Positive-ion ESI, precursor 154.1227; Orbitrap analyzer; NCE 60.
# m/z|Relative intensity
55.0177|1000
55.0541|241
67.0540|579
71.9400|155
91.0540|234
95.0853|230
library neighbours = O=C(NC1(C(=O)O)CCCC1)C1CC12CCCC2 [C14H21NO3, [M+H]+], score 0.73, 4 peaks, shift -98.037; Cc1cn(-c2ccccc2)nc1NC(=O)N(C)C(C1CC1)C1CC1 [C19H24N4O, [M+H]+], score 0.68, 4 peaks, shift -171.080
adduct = [M+H-H2O]+
candidate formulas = C9H17NO2 (+0.3 ppm)
formula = C9H17NO2
fragments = 67.0540 C5H7+; 55.0541 C4H7+; 55.0177 C3H3O+
groups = carboxylic acid, primary amine
name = gabapentin
smiles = C(=O)(O)CC1(CN)CCCCC1
